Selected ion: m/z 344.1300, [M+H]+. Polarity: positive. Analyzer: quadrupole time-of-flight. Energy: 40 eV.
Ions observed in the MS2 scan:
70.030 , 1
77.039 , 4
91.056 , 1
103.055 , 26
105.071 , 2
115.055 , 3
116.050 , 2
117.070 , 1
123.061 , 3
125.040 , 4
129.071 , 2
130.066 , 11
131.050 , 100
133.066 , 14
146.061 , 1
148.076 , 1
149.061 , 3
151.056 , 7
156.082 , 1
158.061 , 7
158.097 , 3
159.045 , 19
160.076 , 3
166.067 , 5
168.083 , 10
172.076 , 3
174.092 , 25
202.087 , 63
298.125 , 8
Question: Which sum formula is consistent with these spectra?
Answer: C19H18FNO4
Question: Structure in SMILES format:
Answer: O=C(O)c1ccccc1CCC(=O)N1CCOc2ccc(F)cc2C1
